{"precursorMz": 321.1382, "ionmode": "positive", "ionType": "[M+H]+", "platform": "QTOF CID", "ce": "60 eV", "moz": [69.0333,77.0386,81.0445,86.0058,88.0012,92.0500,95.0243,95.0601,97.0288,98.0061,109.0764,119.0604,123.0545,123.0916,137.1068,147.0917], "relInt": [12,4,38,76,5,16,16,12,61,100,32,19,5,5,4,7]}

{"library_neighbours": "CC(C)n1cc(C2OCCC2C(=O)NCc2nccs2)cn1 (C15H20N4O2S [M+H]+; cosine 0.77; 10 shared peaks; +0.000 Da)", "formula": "C15H20N4O2S", "smiles": "CCn1cc(C2OCCC2C(=O)N(C)Cc2nccs2)cn1"}
